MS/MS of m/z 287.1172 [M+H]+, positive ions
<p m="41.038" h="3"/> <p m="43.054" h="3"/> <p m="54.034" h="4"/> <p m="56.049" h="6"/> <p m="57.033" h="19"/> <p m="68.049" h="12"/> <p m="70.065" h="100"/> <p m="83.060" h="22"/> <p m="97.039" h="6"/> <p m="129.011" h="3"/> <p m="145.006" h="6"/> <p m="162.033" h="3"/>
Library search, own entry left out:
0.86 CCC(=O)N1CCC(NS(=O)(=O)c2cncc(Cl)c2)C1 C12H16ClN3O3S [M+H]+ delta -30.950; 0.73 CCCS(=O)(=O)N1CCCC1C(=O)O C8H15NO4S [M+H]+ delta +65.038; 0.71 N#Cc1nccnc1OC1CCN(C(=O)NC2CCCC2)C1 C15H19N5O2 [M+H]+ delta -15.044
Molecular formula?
C11H18N4O3S
Write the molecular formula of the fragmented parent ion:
C11H19N4O3S+
Fragmentation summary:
83.060 C4H7N2+; 70.065 C4H8N+; 57.033 C3H5O+
Propose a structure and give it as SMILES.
CCC(=O)N1CCC(NS(=O)(=O)c2ccnn2C)C1
Instrument:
Orbitrap ID-X
Which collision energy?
60% (normalized)
